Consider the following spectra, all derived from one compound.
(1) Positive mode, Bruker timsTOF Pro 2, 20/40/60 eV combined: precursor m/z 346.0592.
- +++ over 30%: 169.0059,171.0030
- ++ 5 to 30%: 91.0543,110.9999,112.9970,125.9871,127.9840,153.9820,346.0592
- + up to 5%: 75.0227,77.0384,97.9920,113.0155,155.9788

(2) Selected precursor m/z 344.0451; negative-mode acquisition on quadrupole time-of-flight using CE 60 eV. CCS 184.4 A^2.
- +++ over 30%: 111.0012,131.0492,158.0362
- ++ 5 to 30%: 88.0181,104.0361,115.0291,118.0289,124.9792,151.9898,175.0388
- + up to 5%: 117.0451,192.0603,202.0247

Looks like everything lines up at 345.0519 from 346.0592 as [M+H]+; 345.0524 from 344.0451 as [M-H]- neutral.
Q: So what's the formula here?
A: C16H12ClN3O4
Q: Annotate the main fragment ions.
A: from the [M+H]+ precursor, 169.0059 C8H6ClO2+; 110.9999 C6H4Cl+; 91.0543 C7H7+; 77.0384 C6H5+
Q: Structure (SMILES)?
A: c1ccc(-c2noc(=O)[nH]2)cc1NC(=O)c1cc(Cl)ccc1OC
